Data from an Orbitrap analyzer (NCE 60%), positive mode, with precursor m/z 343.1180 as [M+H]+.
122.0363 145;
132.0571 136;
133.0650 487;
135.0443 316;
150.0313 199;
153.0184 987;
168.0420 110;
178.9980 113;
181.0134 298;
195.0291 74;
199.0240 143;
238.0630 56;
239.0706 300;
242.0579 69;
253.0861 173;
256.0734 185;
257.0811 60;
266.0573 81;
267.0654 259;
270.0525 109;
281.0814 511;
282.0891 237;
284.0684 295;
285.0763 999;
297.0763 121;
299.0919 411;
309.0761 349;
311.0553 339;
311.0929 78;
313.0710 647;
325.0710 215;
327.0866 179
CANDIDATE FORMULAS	C19H18O6 (+1.1 ppm), C13H19FN6S2 (+3.1 ppm), C9H19FN6O5S (-4.2 ppm); 40 CHNOPSFCl formulas within 5 ppm
FORMULA	C19H18O6
PRECURSOR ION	C19H19O6+
FRAGMENTS	313.0710 C17H13O6+; 299.0919 C17H15O5+; 285.0763 C16H13O5+; 281.0814 C17H13O4+; 153.0184 C7H5O4+
DIAGNOSTIC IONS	153.0184 = flavonoid A-ring RDA ion (1,3A+)
RDBE	11
CLASS	Phenylpropanoids and polyketides > Flavonoids > O-methylated flavonoids
NP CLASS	Shikimates and Phenylpropanoids > Flavonoids > Flavones
GROUPS	methoxy, benzene ring
SMILES	COc1ccc(-c2cc(=O)c3c(OC)c(OC)c(OC)cc3o2)cc1
NAME	Scutellarein tetramethyl ether
